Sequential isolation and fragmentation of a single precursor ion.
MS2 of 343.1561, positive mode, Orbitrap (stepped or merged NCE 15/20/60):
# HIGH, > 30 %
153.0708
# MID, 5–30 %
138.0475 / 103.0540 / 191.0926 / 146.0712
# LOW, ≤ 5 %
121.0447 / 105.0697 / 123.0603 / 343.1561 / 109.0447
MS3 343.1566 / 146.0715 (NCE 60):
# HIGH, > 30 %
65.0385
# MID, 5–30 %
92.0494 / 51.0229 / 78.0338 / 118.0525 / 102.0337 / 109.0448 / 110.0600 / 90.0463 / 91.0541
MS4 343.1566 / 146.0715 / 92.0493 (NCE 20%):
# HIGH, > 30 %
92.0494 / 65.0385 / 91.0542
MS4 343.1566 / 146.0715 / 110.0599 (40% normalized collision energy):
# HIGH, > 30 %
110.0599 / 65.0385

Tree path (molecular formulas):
C18H20FN4O2+, minus C10H12FNO2 gives C8H8N3+, minus C2H2N2 gives C6H6N+
Question: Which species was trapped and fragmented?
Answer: [M+H]+
Question: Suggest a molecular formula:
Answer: C18H19FN4O2
Question: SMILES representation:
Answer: COc1ccc(C(C)NC(=O)Cn2nc(C)c3cccnc32)cc1F
